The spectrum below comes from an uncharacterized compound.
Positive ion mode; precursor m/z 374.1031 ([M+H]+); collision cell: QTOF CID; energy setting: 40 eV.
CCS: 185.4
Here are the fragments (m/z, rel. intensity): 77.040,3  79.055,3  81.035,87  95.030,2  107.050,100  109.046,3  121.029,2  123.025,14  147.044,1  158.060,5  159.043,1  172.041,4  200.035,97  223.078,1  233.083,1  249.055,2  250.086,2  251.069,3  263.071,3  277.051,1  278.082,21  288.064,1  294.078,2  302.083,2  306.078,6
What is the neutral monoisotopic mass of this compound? 373.0950. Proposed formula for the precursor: C22H16NO5+. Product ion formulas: 306.078 C18H12NO4+; 278.082 C17H12NO3+; 200.035 C11H6NO3+; 172.041 C10H6NO2+; 158.060 C10H8NO+; 123.025 C10H3+; 107.050 C7H7O+; 81.035 C5H5O+. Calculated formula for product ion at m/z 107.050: C7H7O+. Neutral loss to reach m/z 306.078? C4H4O. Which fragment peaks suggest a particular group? 77.040 = phenyl. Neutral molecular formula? C22H15NO5. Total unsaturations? 16. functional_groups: lactam, phenol, benzene ring, furan. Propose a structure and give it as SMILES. O=C1c2oc3ccccc3c(=O)c2C(c2cccc(O)c2)N1Cc1ccco1. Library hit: 2-[(furan-2-yl)methyl]-1-(3-hydroxyphenyl)-1H,2H,3H,9H-chromeno[2,3-c]pyrrole-3,9-dione.
